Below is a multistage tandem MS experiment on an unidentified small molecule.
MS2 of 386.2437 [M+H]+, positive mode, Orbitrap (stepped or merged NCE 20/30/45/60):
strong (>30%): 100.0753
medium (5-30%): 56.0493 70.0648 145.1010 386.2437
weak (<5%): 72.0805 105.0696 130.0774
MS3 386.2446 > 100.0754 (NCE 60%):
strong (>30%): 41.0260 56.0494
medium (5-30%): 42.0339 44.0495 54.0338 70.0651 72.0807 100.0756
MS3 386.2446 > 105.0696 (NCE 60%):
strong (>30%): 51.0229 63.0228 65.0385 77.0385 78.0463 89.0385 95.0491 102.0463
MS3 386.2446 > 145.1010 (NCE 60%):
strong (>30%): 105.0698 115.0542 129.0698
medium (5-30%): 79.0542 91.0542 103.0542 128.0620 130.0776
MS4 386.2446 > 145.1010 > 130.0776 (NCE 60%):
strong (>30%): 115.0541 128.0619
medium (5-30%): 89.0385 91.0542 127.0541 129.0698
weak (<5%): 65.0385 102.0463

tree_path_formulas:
C22H32N3O3+ -(C17H22N2O2)-> C5H10NO+
C22H32N3O3+ -(C14H23N3O3)-> C8H9+
C22H32N3O3+ -(C11H19N3O3)-> C11H13+ -(CH3)-> C10H10+
Question: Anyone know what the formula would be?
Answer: C22H31N3O3
Question: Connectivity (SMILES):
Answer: Cc1cc(C)cc(C2(C(=O)N3CCN(C(=O)CN4CCOCC4)CC3)CC2)c1
